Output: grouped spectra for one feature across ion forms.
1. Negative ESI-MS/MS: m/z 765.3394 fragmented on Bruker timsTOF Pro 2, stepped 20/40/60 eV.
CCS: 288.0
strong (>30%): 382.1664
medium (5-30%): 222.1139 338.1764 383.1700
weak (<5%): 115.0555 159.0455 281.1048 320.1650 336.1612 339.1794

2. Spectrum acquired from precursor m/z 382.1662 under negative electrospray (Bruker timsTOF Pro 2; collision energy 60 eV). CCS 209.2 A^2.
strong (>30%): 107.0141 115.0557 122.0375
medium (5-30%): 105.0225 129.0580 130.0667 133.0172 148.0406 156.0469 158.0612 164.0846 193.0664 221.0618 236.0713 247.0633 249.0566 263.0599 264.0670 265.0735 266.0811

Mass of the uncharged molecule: 383.1733 from 765.3394 as [2M-H]-, 383.1735 from 382.1662 as [M-H]-.
FORMULA	C22H25NO5
FRAGMENTS	from the [M-H]- precursor, 265.0735 C16H11NO3-; 264.0670 C16H10NO3-; 158.0612 C10H8NO-; 122.0375 C7H6O2-; 115.0557 C9H7-
SMILES	COc1cc(C(=O)NC2(C(=O)O)Cc3ccccc3C2)ccc1OCC(C)C
